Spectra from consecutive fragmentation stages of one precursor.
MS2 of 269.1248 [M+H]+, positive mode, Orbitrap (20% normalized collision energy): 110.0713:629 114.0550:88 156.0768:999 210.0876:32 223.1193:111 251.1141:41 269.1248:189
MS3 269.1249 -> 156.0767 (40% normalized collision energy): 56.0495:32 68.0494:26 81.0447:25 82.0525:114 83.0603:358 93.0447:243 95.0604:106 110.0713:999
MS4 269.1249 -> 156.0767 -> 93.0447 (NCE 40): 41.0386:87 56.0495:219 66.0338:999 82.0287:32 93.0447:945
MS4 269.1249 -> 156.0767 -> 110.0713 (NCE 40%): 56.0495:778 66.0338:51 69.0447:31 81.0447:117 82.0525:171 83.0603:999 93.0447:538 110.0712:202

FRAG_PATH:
C11H17N4O4+ -(C5H7NO2)-> C6H10N3O2+ -(CH5NO2)-> C5H5N2+
C11H17N4O4+ -(C5H7NO2)-> C6H10N3O2+ -(CH2O2)-> C5H8N3+
{"formula": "C11H16N4O4", "name": "Acetylcarnosine", "smiles": "CC(=O)NCCC(=O)NC(Cc1cnc[nH]1)C(=O)O"}
